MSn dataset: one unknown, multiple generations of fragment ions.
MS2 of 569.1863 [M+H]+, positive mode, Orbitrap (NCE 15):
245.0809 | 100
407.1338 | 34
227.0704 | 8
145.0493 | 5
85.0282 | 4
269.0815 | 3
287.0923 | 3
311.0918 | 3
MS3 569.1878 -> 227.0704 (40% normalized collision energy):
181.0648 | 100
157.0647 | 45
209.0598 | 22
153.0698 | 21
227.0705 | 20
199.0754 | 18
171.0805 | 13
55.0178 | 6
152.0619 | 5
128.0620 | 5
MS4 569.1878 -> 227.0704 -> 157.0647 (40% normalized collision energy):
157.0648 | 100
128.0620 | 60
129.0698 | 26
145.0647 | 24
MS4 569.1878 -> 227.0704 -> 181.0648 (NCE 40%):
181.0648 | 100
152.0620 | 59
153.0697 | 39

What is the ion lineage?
C26H33O14+ -(C12H22O11)-> C14H11O3+ -(CH2O2)-> C13H9O+
FORMULA	C26H32O14
SMILES	OCC1OC(Oc2cc(O)cc(C=Cc3ccc(OC4OC(CO)C(O)C(O)C4O)cc3O)c2)C(O)C(O)C1O
NAME	Mulberroside A
MAIN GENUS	Morus
